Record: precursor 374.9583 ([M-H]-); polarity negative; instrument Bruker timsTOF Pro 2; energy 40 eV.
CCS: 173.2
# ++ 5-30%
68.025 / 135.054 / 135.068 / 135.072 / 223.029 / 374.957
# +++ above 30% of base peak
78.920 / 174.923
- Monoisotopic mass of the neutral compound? 375.9663
- Composition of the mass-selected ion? C11H12BrN4O2S2-
- Which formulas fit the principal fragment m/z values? 174.923 C5H4BrS-; 135.068 C6H7N4-; 78.920 Br-; 68.025 C2H2N3-
- Annotation, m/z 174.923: C5H4BrS-
- Neutral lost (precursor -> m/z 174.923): C6H8N4O2S
- Substructure-indicative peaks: 78.920 = bromide
- Empirical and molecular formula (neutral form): C11H13BrN4O2S2
- RDBE: 7
- Contained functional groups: sulfonamide, thiophene, aryl bromide
- What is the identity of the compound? 5-bromo-4-methyl-N-{5H,6H,7H,8H-[1,2,4]triazolo[1,5-a]pyridin-8-yl}thiophene-2-sulfonamide
- Which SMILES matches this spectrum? Cc1cc(S(=O)(=O)NC2CCCn3ncnc32)sc1Br
